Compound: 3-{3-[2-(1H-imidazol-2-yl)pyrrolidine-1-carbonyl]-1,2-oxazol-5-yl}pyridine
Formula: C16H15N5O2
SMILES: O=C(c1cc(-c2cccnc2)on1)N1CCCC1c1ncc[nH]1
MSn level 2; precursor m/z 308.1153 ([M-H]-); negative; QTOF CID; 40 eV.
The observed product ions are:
65.9989 7 C3NO-
78.0338 2 C5H4N-
103.0302 36 C6H3N2-
145.0410 100 C8H5N2O-
Collision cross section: 170.3
